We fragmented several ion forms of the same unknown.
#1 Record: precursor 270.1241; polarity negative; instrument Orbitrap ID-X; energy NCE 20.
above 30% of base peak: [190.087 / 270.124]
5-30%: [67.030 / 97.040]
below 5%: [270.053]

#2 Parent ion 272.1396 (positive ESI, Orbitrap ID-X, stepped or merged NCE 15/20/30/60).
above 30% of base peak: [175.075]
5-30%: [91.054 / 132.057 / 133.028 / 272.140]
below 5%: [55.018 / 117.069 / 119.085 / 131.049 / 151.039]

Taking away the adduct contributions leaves 271.1314 from 270.1241 as [M-H]-; 271.1323 from 272.1396 as [M+H]+.
{"formula": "C15H17N3O2", "fragments": "from the [M+H]+ precursor, 175.075 C11H11O2+; 133.028 C8H5O2+; 119.085 C9H11+; 117.069 C9H9+; 91.054 C7H7+", "smiles": "CC1(C)COc2ccc(C(=O)NCc3ccn[nH]3)cc21"}
